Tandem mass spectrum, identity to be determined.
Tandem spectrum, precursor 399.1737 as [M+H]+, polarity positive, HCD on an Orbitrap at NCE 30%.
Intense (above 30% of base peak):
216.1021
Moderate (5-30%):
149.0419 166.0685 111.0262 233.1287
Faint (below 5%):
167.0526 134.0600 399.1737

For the [M+H]+ case the neutral comes to 399.1737 - 1.0073 = 398.1664 Da.
How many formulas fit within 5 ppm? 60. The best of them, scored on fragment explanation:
C22H26N2O3S 0.0 ppm, 100%
C12H24F2N8O3S +1.0 ppm, 100%
C17H27ClN6OS +2.2 ppm, 100%
Tie-break: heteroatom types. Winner C22H26N2O3S (0.0 ppm, RDBE 11); runner-up C12H24F2N8O3S needs more element kinds.
MS2 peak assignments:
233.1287 C13H17N2O2+, loss of C9H10OS
216.1021 C13H14NO2+, loss of C9H13NOS
166.0685 C9H12NS+, loss of C13H15NO3
149.0419 C9H9S+, loss of C13H18N2O3
111.0262 C6H7S+, loss of C16H20N2O3
Explained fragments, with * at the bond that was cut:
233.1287 *NC(=O)c1ccc(CN2CCCCC2=O)cc1
216.1021 *C(=O)c1ccc(CN2CCCCC2=O)cc1
111.0262 *CCc1sccc1*
Final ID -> CC1(CNC(=O)c2ccc(CN3CCCCC3=O)cc2)OCCc2sccc21 | C22H26N2O3S
